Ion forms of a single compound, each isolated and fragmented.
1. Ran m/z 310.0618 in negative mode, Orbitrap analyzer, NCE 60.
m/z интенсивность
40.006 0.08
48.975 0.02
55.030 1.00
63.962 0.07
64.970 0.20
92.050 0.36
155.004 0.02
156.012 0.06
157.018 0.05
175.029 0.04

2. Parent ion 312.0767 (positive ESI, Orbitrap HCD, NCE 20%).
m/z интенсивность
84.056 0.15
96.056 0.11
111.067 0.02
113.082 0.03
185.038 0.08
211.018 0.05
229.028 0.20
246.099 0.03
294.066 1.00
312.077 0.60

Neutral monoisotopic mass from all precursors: 311.0691 from 310.0618 as [M-H]-, 311.0694 from 312.0767 as [M+H]+.
Suggest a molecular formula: C11H13N5O4S. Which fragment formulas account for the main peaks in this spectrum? from the [M-H]- precursor, 157.018 C4H5N4OS-, 156.012 C6H6NO2S-, 92.050 C6H6N-, 64.970 HO2S-, 63.962 O2S-. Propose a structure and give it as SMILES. Cc1ncc(S(=O)(=O)NCc2nncn2C)cc1C(=O)O.
